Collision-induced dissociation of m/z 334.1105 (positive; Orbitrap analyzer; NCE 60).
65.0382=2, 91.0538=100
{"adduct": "[M+H]+", "formula": "C17H19NO4S", "fragments": "91.0538 C7H7+", "groups": "ester; sulfone; primary amine; benzene ring", "smiles": "CS(=O)(=O)c1cccc(CC(N)C(=O)OCc2ccccc2)c1"}
